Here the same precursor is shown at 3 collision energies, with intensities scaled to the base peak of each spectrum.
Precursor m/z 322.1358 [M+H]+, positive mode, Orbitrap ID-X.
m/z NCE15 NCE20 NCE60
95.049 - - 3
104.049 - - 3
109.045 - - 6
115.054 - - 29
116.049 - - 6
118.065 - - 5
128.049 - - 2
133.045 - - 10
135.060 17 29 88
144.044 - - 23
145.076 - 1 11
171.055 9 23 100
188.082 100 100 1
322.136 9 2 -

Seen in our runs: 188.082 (C10H10N3O+) tops the low-energy scan, 171.055 (C10H7N2O+) tops the high-energy scan.
formula: C19H16FN3O
smiles: O=C(NC1CCc2ccc(F)cc21)c1cn[nH]c1-c1ccccc1
